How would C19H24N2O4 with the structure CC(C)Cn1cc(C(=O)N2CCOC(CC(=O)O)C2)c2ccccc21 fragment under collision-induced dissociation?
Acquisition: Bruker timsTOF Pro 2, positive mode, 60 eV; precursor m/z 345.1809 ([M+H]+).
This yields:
88.040 6 C3H6NO2+
89.038 7
116.050 33 C8H6N+
144.045 100 C9H6NO+
200.108 7 C13H14NO+
CCS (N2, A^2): 265.8
